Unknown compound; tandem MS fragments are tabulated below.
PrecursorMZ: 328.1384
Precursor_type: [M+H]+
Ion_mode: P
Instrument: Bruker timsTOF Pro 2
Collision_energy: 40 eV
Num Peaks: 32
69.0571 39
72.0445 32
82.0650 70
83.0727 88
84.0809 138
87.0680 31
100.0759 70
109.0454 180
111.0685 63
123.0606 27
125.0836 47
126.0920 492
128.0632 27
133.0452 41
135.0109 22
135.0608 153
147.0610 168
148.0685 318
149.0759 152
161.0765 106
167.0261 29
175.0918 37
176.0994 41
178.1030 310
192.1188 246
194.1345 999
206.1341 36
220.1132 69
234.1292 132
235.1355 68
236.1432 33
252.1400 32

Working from [M+H]+: M = 328.1384 - 1.0073 = 327.1311 Da.
Accurate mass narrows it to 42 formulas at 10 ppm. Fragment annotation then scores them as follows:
C14H16F3N5O +1.3 ppm, 99%
C16H22FNO3S +2.1 ppm, 99%
C14H19F2N5S -5.5 ppm, 87%
C9H19F2N7O2S +6.8 ppm, 94%
C16H19F2NO4 +8.9 ppm, 99%
Tied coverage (C16H22FNO3S / C14H16F3N5O). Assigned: C16H22FNO3S | +2.1 ppm | RDBE 6
The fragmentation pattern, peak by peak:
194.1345 C12H17FN+, loss of C4H6O3S
192.1188 C12H15FN+, loss of C4H8O3S
178.1030 C11H13FN+, loss of C5H10O3S
148.0685 C10H9F+, loss of C6H14NO3S
126.0920 C7H12NO+, loss of C9H11FO2S
Proposed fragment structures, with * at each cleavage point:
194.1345 *N1CCC(Cc2cccc(F)c2)CC1
192.1188 *N1CCC(Cc2cccc(F)c2)CC1
Assigned: 2-(ethanesulfonyl)-1-{4-[(3-fluorophenyl)methyl]piperidin-1-yl}ethan-1-one / C16H22FNO3S / CCS(=O)(=O)CC(=O)N1CCC(Cc2cccc(F)c2)CC1
